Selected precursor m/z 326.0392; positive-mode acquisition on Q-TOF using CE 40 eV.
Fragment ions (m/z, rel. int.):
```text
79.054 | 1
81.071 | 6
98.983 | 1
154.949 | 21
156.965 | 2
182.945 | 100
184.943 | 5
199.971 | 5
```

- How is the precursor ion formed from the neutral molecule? [M+H]+
- Formula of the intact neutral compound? C14H16BrNO3
- Inferred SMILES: O=C(NC1CCC(C(=O)O)CC1)c1ccccc1Br
